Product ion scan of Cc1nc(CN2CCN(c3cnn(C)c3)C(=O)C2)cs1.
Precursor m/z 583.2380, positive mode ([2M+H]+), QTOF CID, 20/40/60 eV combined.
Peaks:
Big peaks	292.123 [C13H18N5OS+]
Mid-size peaks	112.022 [C5H6NS+] 221.087 247.101 [C12H15N4S+] 264.129 [C12H18N5S+]
Small peaks	155.064 [C7H11N2S+] 165.114 [C8H13N4+]
Ion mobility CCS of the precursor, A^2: 230.7
